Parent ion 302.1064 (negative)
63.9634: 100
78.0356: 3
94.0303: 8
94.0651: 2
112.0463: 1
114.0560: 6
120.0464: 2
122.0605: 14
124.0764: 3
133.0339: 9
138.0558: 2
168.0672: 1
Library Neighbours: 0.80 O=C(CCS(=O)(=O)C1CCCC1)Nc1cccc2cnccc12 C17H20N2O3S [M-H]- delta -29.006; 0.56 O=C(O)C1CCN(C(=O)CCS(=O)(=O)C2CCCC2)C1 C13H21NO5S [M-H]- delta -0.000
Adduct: [M-H]-
Formula: C13H21NO5S
Fragments: 133.0339 C5H9O2S-, 122.0605 C7H8NO-, 114.0560 C5H8NO2-, 94.0303 C5H4NO-, 63.9634 O2S-
Smiles: O=C(O)C1CCCN1C(=O)CCS(=O)(=O)C1CCCC1
Name: 1-[3-(cyclopentanesulfonyl)propanoyl]pyrrolidine-2-carboxylic acid
Instrument: Bruker timsTOF Pro 2
Collision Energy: 60 eV
Ccs: 166.2
